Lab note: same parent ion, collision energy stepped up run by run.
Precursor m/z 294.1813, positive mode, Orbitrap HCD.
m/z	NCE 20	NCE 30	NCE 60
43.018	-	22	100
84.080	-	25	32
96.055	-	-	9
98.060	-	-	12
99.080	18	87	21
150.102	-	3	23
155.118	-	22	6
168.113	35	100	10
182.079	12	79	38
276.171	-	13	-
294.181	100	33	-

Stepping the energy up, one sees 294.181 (C15H24N3O3+) lose its lead to 43.018 (C2H3O+).
Q: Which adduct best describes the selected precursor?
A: [M+H]+
Q: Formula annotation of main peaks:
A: 276.171 C15H22N3O2+; 168.113 C8H14N3O+; 150.102 C8H12N3+; 99.080 C6H11O+; 98.060 C5H8NO+; 84.080 C5H10N+; 43.018 C2H3O+
Q: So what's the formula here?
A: C15H23N3O3
Q: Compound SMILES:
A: CC1CC(C)C(C(=O)Nc2cc(C3CCCOC3)[nH]n2)O1
